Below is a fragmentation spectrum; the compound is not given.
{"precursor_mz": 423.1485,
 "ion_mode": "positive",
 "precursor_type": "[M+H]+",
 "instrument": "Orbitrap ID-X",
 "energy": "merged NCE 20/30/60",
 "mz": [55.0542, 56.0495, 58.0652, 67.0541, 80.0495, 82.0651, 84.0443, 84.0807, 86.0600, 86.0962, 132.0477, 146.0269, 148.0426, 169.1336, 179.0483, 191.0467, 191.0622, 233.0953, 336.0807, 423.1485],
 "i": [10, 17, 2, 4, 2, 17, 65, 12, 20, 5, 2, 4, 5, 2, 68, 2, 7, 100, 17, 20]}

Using [M+H]+, the arithmetic 423.1485 - 1.0073 gives 422.1412 Da for M.
100 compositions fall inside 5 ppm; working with C19H23FN4O4S (-2.8 ppm; RDBE 10).
Interpreting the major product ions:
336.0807 C15H15FN3O3S+, loss of morpholine (C4H9NO)
233.0953 C9H17N2O3S+, loss of C10H7FN2O
179.0483 C5H11N2O3S+, loss of C14H13FN2O
86.0600 C4H8NO+, loss of C15H16FN3O3S
84.0443 C4H6NO+, loss of C15H18FN3O3S
Hence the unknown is n1nc(-c2cccc(F)c2)ccc1OCC1CCN(S(=O)(=O)N2CCOCC2)C1, corresponding to C19H23FN4O4S.
